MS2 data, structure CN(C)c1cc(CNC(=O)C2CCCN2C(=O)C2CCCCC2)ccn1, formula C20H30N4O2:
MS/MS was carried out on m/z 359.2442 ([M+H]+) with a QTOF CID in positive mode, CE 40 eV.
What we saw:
70.066 | 61% <C4H8N+>; 83.086 | 52% <C6H11+>; 111.081 | 6% <C7H11O+>; 123.092 | 2% <C7H11N2+>; 135.093 | 5% <C8H11N2+>; 150.104 | 17% <C8H12N3+>; 152.119 | 76% <C8H14N3+>; 162.103 | 4% <C9H12N3+>; 180.114 | 4% <C9H14N3O+>; 180.139 | 11% <C11H18NO+>;
247.155 | 3% <C13H19N4O+>; 249.172 | 100% <C13H21N4O+>; 262.193 | 2%; 359.244 | 5% <C20H31N4O2+>
Collision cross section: 191.4
